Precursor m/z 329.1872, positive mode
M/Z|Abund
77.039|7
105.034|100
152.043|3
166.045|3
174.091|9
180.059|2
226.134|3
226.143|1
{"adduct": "[M+H-NH3]+", "formula": "C19H27N3O3", "groups": "amide; alcohol; tertiary amine; benzene ring; piperidine", "smiles": "C1CN(Cc2cccc(C(=O)N3CCCCC3)c2)CCC1(O)C(N)=O", "instrument": "Bruker timsTOF Pro 2", "collision_energy": "40 eV", "ccs": "178.7"}
